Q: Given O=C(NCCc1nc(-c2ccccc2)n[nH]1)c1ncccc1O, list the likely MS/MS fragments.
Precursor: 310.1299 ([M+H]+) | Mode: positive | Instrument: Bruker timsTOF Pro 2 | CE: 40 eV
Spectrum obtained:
<p m="94.0291" h="10"/>[C5H4NO+] <p m="104.0499" h="4"/> <p m="119.0609" h="4"/>[C7H7N2+] <p m="122.0240" h="5"/>[C6H4NO2+] <p m="160.0876" h="14"/>[C9H10N3+] <p m="172.0876" h="100"/>[C10H10N3+] <p m="189.1143" h="16"/>[C10H13N4+]
CCS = 171.4
